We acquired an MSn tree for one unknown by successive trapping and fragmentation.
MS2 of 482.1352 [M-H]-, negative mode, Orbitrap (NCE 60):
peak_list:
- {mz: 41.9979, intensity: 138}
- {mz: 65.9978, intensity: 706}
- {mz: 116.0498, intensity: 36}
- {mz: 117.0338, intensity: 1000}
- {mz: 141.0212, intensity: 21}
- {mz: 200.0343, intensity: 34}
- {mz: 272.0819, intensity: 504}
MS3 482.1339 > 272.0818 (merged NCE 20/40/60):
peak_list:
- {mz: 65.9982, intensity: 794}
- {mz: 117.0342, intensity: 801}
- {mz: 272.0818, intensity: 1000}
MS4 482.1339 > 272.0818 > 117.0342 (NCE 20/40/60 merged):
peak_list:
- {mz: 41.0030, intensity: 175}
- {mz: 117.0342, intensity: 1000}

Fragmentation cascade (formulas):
C27H20N3O6- -(C10H10O5)-> C17H10N3O- -(C9H5N3)-> C8H5O-
formula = C27H21N3O6
smiles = c1(=O)[nH]nc(-c2ccccc2)c(-c2ccccc2)c1C(=O)Nc1cc(C(=O)OC)ccc1C(=O)OC
